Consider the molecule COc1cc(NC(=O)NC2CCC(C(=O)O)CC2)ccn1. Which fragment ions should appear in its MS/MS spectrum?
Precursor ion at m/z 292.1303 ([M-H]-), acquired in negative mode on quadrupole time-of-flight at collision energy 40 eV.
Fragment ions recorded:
   ProductMz    rel. int.
     81.0223            5
    107.0249            4
    108.0335           85
    123.0560          100
